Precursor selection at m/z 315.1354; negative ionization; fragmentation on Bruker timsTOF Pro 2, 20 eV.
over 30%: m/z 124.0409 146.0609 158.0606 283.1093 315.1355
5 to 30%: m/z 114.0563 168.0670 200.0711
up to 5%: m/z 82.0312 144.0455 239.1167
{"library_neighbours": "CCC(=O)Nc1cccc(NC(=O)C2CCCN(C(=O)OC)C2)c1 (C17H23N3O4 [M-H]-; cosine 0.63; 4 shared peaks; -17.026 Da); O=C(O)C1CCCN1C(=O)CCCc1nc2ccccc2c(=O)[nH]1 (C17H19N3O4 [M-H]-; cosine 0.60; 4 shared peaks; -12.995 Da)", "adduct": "[M-H]-", "candidate_formulas": "C8H22FN6O4P (+0.8 ppm), C10H20N8O2S (-1.0 ppm), C17H20N2O4 (+1.2 ppm), C14H21FN2O5 (-2.4 ppm), C16H25ClO4 (-4.6 ppm); 46 CHNOPSFCl formulas within 10 ppm", "formula": "C17H20N2O4", "groups": "ester, amide, lactam, methoxy, benzene ring", "smiles": "O=C1Nc2ccccc2CC1CCC(=O)NC1(C(=O)OC)CC1", "name": "methyl 1-[3-(2-oxo-1,2,3,4-tetrahydroquinolin-3-yl)propanamido]cyclopropane-1-carboxylate"}
